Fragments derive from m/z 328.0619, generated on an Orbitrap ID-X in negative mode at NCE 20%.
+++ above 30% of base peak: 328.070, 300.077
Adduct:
[M+Cl]-
Give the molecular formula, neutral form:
C12H12FN5O3
